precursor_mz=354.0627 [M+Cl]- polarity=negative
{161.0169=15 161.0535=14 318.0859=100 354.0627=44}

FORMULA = C13H13F4N3O2
PRECURSOR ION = C13H13ClF4N3O2-
FRAGMENTS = 318.0859 C13H12F4N3O2-, 161.0535 C6H7F2N2O-, 161.0169 C5H3F2N2O2-
SMILES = O=C(CN1CCN(c2ccc(F)cc2)C1=O)NCC(F)(F)F
INSTRUMENT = Orbitrap ID-X
COLLISION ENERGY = stepped or merged NCE 15/20/60
